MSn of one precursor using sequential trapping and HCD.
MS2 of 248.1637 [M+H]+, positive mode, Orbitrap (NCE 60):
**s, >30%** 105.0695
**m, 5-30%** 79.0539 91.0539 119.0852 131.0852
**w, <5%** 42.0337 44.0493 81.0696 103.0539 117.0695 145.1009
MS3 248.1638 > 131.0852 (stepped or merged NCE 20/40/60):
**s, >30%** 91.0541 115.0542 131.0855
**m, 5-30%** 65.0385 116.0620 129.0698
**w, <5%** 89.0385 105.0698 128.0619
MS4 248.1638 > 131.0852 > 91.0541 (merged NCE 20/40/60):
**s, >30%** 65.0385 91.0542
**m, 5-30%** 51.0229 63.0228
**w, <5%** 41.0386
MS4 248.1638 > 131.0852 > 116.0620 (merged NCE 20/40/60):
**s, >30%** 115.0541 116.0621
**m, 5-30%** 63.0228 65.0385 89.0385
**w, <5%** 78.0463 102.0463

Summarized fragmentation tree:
C15H22NO2+ -(C5H11NO2)-> C10H11+ -(C3H4)-> C7H7+
C15H22NO2+ -(C5H11NO2)-> C10H11+ -(CH3)-> C9H8+
1. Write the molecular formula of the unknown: C15H21NO2
2. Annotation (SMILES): Cc1ccc(C2C(C)CCCN2CC(=O)O)cc1
